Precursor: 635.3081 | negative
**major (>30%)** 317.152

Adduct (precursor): [2M-H]-. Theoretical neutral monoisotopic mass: 318.1580. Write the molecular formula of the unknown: C17H22N2O4. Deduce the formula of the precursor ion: C34H43N4O8-. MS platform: Bruker timsTOF Pro 2. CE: 20 eV. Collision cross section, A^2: 253.7.
